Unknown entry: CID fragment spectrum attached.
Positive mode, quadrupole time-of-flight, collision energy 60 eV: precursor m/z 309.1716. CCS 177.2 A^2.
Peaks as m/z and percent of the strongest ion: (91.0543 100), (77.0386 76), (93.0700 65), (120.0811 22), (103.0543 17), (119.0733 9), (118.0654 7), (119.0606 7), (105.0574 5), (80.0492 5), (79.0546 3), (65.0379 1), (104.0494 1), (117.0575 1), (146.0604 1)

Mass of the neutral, [M+H]+ basis: 309.1716 - 1.0073 = 308.1643 Da
Formula: C18H20N4O, +2.0 ppm, RDBE 11 (one of 25 candidates at 10 ppm).
Working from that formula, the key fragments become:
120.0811 C8H10N+, loss of C10H11N3O
119.0733 C8H9N+, loss of C10H12N3O
118.0654 C8H8N+, loss of C10H13N3O
103.0543 C8H7+, loss of C10H14N4O
93.0700 C7H9+, loss of C11H12N4O
91.0543 C7H7+, loss of C11H14N4O; benzyl/tropylium
77.0386 C6H5+, loss of C12H16N4O; phenyl
Portions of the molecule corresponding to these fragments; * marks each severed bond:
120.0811 *Cc1ccc(CN*)cc1
119.0733 *Cc1ccc(CN*)cc1
118.0654 *Cc1ccc(CN*)cc1
103.0543 *Cc1ccc(C*)cc1
These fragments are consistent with 1-({4-[(1H-1,3-benzodiazol-1-yl)methyl]phenyl}methyl)-3-ethylurea, C18H20N4O (CCNC(=O)NCc1ccc(Cn2cnc3ccccc32)cc1).
